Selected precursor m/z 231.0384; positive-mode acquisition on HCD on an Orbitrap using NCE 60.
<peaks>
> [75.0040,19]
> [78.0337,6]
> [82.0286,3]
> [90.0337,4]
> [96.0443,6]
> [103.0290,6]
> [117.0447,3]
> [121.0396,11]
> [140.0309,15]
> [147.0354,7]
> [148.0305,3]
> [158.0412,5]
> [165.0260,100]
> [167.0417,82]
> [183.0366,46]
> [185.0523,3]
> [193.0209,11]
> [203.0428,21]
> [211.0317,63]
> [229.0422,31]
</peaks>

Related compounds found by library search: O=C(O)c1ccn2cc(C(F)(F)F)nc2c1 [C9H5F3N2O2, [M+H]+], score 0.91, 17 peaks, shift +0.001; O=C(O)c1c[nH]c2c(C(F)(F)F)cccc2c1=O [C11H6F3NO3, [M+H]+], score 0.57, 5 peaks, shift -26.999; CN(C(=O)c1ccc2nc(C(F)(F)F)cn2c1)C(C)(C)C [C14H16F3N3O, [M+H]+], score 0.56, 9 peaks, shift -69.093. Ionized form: [M+H]+. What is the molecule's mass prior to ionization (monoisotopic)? 230.0303. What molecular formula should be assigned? C9H5F3N2O2. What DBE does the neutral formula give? 7. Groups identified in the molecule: carboxylic acid; pyridine; imidazole; trifluoromethyl. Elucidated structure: O=C(O)c1ccc2nc(C(F)(F)F)cn2c1.
